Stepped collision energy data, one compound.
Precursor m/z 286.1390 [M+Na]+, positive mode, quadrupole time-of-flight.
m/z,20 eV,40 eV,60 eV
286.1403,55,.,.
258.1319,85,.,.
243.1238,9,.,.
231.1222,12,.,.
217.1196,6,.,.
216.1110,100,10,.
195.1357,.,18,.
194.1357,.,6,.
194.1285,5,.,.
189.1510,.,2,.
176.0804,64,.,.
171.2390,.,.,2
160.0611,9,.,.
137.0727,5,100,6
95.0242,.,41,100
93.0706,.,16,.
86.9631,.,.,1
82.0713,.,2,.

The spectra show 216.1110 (C10H15N3NaO+) as the strongest signal at low energy, with 95.0242 (C4H3N2O+) taking its place at high energy.
Product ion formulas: 216.1110 C10H15N3NaO+; 176.0804 C7H11N3NaO+; 137.0727 C7H9N2O+; 95.0242 C4H3N2O+
Deduce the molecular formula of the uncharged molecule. C11H17N7O
Inferred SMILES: CC(C)n1ccc(C(=O)NC(C)(C)c2nnn[nH]2)n1
